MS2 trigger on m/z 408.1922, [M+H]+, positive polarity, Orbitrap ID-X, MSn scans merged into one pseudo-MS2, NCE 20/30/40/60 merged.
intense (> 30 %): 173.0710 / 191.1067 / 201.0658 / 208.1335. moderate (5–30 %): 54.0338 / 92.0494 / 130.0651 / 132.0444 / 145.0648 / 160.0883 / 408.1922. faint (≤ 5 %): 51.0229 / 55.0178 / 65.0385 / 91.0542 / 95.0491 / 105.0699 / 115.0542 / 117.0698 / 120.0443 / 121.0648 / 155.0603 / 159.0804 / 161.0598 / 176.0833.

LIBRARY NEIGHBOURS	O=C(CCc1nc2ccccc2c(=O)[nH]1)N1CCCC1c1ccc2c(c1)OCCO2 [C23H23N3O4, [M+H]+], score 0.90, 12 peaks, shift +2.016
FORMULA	C23H25N3O4
FRAGMENTS	208.1335 C12H18NO2+, 201.0658 C11H9N2O2+, 173.0710 C10H9N2O+
SMILES	COc1ccc(C2CCCN2C(=O)CCc2nc(=O)c3ccccc3[nH]2)cc1OC
